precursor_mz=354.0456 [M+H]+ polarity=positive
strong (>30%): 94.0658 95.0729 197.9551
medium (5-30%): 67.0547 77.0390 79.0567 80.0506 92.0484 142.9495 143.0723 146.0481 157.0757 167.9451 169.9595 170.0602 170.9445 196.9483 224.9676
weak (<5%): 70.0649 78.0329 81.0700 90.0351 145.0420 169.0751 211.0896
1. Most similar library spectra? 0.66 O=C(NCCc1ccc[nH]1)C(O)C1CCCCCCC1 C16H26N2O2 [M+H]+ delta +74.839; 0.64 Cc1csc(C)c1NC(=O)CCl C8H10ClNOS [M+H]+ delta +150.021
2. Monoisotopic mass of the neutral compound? 353.0375
3. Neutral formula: C14H16BrN3O3
4. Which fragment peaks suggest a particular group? 77.0390 = phenyl
5. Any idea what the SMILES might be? NC(=O)CC1(O)CCCN(c2noc3ccc(Br)cc23)C1
6. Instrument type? Bruker timsTOF Pro 2
7. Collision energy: 60 eV
8. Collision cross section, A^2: 169.2
